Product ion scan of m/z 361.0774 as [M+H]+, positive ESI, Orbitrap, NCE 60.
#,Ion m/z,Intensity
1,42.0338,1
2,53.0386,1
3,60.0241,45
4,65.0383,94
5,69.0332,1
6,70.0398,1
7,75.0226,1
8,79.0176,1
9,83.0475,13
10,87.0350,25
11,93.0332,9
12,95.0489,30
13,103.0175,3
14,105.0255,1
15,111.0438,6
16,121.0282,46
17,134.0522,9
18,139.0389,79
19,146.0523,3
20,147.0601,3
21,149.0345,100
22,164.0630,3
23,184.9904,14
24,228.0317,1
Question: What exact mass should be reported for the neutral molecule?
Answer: 360.0704
Question: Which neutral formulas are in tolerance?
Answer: C18H17ClN2O2S (+0.5 ppm), C13H14F2N4O4S (-0.7 ppm), C9H21N4O5PS2 (+2.8 ppm), C16H22ClO3PS (-4.0 ppm); 70 CHNOPSFCl formulas within 5 ppm
Question: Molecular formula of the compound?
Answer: C13H14F2N4O4S
Question: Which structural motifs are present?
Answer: carboxylic acid, sulfonamide, benzene ring
Question: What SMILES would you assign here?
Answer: CN(Cc1ncnn1CC(F)F)S(=O)(=O)c1ccc(C(=O)O)cc1
